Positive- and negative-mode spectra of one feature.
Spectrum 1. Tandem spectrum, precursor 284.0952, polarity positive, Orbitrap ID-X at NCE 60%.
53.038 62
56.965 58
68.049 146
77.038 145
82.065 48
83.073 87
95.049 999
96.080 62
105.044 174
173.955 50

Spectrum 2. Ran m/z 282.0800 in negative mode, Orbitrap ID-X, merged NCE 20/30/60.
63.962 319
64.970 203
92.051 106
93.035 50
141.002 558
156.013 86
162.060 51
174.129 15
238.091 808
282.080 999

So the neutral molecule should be 283.0879 from 284.0952 as [M+H]+; 283.0873 from 282.0800 as [M-H]-.
Proposed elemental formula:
C13H17NO4S
Major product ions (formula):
from the [M-H]- precursor, 238.091 C12H16NO2S-; 156.013 C6H6NO2S-; 141.002 C6H5O2S-; 64.970 HO2S-; 63.962 O2S-
Propose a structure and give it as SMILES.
O=C(O)CC1CCCN(S(=O)(=O)c2ccccc2)C1
